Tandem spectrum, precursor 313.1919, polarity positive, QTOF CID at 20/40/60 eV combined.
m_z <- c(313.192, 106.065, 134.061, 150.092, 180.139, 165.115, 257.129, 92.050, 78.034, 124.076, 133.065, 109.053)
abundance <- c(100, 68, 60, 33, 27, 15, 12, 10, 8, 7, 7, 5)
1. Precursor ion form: [M+H]+
2. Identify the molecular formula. C19H24N2O2
3. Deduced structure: COc1ccc(C(C)(C)C)cc1NC(=O)CCc1cccnc1
4. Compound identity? N-(5-tert-butyl-2-methoxyphenyl)-3-(pyridin-3-yl)propanamide
